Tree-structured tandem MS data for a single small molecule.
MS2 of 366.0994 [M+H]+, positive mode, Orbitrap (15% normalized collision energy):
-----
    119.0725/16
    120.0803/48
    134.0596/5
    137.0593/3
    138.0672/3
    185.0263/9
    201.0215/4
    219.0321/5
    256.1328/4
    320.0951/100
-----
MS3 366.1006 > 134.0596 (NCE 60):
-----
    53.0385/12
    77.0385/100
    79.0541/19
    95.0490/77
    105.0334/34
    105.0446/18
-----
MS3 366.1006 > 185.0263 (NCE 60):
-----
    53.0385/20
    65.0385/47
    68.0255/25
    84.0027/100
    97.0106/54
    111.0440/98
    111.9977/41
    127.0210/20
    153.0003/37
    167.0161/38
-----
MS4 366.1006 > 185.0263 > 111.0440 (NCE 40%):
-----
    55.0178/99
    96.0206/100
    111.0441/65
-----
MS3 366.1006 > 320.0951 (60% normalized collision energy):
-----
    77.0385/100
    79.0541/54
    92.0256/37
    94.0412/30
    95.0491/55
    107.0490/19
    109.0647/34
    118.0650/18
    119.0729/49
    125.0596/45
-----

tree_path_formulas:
C17H20NO6S+ -(C9H12O5S)-> C8H8NO+
C17H20NO6S+ -(C9H11NO3)-> C8H9O3S+
C17H20NO6S+ -(CH2O2)-> C16H18NO4S+
Q: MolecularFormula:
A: C17H19NO6S
Q: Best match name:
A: N-[(2,5-dimethoxyphenyl)sulfonyl]phenylalanine
Q: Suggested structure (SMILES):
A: COc1ccc(OC)c(S(=O)(=O)NC(Cc2ccccc2)C(=O)O)c1
